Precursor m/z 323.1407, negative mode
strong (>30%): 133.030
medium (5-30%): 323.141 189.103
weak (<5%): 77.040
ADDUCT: [M-H]-
CANDIDATE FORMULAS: C19H20N2O3 (+1.8 ppm), C11H21F5N2O3 (+2.3 ppm), C15H24F3O2P (+4.2 ppm), C15H26ClFO4 (-7.4 ppm), C14H26F2N2S2 (-7.9 ppm); 41 CHNOPSFCl formulas within 10 ppm
FORMULA: C19H20N2O3
SMILES: Cc1ccccc1C1C(=O)NCCN1C(=O)Cc1cccc(O)c1
INSTRUMENT: Bruker timsTOF Pro 2
COLLISION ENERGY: stepped 20/40/60 eV
CCS: 181.5
